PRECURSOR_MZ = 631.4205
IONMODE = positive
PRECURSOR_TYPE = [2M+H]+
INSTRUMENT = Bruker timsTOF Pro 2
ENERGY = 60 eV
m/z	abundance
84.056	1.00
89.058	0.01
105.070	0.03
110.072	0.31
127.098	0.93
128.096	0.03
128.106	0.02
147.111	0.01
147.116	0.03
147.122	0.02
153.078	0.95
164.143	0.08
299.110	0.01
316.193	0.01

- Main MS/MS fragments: 164.143 C11H18N+, 153.078 C6H9N4O+, 127.098 C5H11N4+, 110.072 C5H8N3+, 84.056 C3H6N3+
- Which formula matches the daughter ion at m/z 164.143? C11H18N+
- Which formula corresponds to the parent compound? C17H25N5O
- Give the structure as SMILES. Cc1ccccc1C(C)(C)CNC(=O)NC(C)c1nncn1C
